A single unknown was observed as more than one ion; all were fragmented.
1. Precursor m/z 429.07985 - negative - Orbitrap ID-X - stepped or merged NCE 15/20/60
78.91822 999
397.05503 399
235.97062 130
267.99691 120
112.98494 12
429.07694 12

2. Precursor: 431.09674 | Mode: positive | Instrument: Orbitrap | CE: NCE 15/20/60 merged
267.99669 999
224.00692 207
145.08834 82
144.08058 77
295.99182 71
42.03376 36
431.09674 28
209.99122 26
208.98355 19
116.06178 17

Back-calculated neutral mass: 430.0871 from 429.07985 as [M-H]-, 430.0895 from 431.09674 as [M+H]+.
1. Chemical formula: C21H23BrN2O3
2. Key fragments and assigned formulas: from the [M+H]+ precursor, 295.99182 C12H11BrNO3+, 267.99669 C11H11BrNO2+, 224.00692 C10H11BrN+, 145.08834 C10H11N+, 144.08058 C10H10N+
3. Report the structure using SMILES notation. COC(=O)N1CCc2ccc(Br)cc2C1C(=O)Nc1c(C)cc(C)cc1C
